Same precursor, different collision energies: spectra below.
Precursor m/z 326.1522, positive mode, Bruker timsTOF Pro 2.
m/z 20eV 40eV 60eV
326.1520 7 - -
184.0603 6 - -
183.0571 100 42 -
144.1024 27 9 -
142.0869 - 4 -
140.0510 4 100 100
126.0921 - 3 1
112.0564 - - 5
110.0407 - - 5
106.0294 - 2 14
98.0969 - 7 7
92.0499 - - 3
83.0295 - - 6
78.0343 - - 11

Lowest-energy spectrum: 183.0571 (C8H8FN2O2+) on top. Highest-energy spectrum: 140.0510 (C7H7FNO+) on top.
{"adduct": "[M+H]+", "formula": "C15H20FN3O4", "name": "1-{[(3-fluoro-4-methoxypyridin-2-yl)methyl]carbamoyl}-4-methylpiperidine-4-carboxylic acid", "smiles": "COc1ccnc(CNC(=O)N2CCC(C)(C(=O)O)CC2)c1F"}
